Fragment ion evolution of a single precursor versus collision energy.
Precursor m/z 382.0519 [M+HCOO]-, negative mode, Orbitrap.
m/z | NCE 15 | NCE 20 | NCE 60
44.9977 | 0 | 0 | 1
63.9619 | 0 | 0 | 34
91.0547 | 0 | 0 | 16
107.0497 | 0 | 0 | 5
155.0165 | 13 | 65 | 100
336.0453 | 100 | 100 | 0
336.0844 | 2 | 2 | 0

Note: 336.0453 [C16H15ClNO3S-] is the top peak at low CE, replaced by 155.0165 [C7H7O2S-] once the energy is high.
fragments: 336.0453 C16H15ClNO3S-, 155.0165 C7H7O2S-, 91.0547 C7H7-, 63.9619 O2S-
formula: C16H16ClNO3S
smiles: Cc1ccc(S(=O)(=O)CCC(=O)Nc2ccc(Cl)cc2)cc1
